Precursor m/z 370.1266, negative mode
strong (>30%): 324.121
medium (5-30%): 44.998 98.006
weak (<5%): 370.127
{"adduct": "[M+HCOO]-", "neutral_mass": "325.1283", "candidate_formulas": "C15H23N3OS2 (+0.4 ppm), C17H18F3NO2 (-1.7 ppm), C10H18F3N7S (-3.9 ppm); 22 CHNOPSFCl formulas within 5 ppm", "formula": "C15H23N3OS2", "fragments": "324.121 C15H22N3OS2-; 98.006 C4H4NS-", "groups": "tertiary amine, urea, thioether, piperidine, thiophene", "smiles": "C1CC(CNC(=O)Nc2cccs2)CCN1C1CCSC1", "instrument": "Orbitrap ID-X", "collision_energy": "stepped or merged NCE 15/20/60"}
